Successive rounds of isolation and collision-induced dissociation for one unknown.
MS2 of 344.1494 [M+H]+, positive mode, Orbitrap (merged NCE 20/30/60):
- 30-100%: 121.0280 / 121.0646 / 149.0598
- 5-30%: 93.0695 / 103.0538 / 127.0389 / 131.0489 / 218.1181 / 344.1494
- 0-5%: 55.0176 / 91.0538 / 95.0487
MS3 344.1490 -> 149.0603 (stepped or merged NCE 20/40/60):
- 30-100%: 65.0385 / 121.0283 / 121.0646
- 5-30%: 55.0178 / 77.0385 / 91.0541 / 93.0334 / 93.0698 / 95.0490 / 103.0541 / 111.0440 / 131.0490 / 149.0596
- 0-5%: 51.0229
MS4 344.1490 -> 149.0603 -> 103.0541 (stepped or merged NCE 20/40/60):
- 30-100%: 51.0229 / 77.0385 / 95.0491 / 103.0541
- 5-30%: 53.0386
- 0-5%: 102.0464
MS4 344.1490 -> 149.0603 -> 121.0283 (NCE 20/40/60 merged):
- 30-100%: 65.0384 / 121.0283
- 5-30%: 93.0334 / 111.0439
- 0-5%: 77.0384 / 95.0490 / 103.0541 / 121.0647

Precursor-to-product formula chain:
C19H22NO5+ -(C10H13NO3)-> C9H9O2+ -(CH2O2)-> C8H7+
C19H22NO5+ -(C10H13NO3)-> C9H9O2+ -(C2H4)-> C7H5O2+
Formula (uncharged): C19H21NO5. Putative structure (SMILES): CCOc1ccccc1C(=O)N1CCC(Oc2cc(C)oc(=O)c2)C1.
